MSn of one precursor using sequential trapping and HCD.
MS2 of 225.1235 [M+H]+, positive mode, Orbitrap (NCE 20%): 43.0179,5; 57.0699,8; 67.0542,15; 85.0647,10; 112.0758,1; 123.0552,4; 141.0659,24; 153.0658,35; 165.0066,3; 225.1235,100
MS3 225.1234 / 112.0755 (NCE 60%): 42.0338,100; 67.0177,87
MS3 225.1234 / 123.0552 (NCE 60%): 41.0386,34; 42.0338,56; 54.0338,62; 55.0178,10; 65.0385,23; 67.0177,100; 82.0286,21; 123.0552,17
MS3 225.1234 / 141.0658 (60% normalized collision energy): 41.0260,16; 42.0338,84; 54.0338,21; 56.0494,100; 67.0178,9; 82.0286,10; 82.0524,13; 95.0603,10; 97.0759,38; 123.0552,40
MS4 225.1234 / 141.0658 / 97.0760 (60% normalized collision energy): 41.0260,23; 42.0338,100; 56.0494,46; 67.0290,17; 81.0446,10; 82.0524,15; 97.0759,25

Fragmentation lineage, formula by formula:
C11H17N2O3+, minus C5H10O2 gives C6H7N2O+
C11H17N2O3+, minus C5H8O gives C6H9N2O2+, minus CO2 gives C5H9N2+
Formula	C11H16N2O3
Smiles	Cc1nn(C2CCOCC2)c(C)c1C(=O)O
